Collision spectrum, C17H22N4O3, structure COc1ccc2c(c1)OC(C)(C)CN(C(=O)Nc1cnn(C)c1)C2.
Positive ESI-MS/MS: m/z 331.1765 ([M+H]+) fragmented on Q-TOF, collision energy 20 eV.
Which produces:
331.1771/1.00 [C17H23N4O3+]; 234.1129/0.11 [C13H16NO3+]; 208.1337/0.90 [C12H18NO2+]; 207.1249/0.04 [C10H15N4O+]; 195.1247/0.36 [C9H15N4O+]; 137.0602/0.43 [C8H9O2+]; 124.0510/0.55 [C5H6N3O+]; 98.0719/0.03 [C4H8N3+]; 84.0815/0.09 [C5H10N+]; 72.0816/0.04 [C4H10N+]
CCS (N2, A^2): 187.4
